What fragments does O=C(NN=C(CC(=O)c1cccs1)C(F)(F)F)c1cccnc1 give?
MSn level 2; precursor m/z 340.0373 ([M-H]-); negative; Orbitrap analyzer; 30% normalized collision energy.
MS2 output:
Medium [5 to 30%] | 82.9953 107.9904 126.9849 131.9902 146.9898 206.0002 212.0425 238.0215 256.0320 322.0245 340.0352
Strong [over 30%] | 103.0293 122.0237 125.0056 217.0035 300.0227
